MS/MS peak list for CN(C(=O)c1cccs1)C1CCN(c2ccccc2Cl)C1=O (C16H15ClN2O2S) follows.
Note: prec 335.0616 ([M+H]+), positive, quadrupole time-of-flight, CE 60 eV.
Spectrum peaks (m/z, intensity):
{"mzs": [140.0276, 110.9909, 82.9955],
 "intensities": [0.05, 1.00, 0.10],
 "ann": ["C7H7ClN+", "C5H3OS+", "C4H3S+"]}
